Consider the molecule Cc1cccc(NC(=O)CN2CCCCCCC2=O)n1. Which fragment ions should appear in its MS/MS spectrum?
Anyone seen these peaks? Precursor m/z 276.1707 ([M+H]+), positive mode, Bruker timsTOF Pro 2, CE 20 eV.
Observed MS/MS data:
| m/z | rel. int. | ion |
|---|---|---|
| 168.1026 | 100 | C9H14NO2+ |
| 140.1074 | 32 | C8H14NO+ |
| 109.0763 | 16 | C6H9N2+ |
| 276.1713 | 10 | C15H22N3O2+ |
| 258.1608 | 6 | C15H20N3O+ |
CCS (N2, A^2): 163.2
